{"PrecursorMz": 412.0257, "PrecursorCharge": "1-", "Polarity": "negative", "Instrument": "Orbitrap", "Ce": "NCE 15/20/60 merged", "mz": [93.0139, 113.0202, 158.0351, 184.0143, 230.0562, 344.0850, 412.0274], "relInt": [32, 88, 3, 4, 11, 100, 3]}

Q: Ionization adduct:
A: [M+Cl]-
Q: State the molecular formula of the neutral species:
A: C18H16FNO3S2
Q: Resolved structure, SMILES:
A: O=C(COc1ccccc1F)NCC(O)c1ccc(-c2cccs2)s1
